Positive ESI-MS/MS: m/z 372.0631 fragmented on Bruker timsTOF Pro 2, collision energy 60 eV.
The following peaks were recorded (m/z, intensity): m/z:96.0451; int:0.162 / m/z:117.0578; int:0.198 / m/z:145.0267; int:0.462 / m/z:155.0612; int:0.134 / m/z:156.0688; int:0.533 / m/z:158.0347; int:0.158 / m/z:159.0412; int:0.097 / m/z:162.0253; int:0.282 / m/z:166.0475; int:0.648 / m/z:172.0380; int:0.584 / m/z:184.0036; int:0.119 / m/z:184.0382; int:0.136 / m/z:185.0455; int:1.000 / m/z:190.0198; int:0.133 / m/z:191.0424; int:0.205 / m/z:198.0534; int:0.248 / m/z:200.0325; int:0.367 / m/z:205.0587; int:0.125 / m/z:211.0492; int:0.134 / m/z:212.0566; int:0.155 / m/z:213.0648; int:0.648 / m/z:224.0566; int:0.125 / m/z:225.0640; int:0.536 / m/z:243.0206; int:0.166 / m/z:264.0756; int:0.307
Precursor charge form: [M+H]+
Neutral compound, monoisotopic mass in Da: 371.0551
Write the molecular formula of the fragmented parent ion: C15H13F3N3O3S+
Product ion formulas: 145.0267 C7H4F3+
m/z 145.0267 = C7H4F3+
Proposed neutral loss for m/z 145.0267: C8H9N3O3S
Top-ranked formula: C15H12F3N3O3S
Calc. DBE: 10
functional_groups: benzene ring; imidazole; trifluoromethyl
Deduced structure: Cc1cc(CS(=O)(=O)c2nccn2-c2ccc(C(F)(F)F)cc2)no1
